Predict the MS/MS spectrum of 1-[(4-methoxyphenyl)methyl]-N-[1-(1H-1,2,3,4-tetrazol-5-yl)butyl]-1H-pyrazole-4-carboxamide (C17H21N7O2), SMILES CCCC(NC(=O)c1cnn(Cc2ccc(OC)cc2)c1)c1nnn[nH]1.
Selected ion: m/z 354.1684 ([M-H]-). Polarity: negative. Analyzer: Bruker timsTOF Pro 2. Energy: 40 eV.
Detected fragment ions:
230.0939 100 C12H12N3O2-
164.0835 60 C8H10N3O-
187.0851 40
95.0597 35
123.0664 35 C5H7N4-
145.0535 17
134.0355 16
220.1229 11
141.0915 10
354.1733 9
128.0491 4
Collision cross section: 217.8
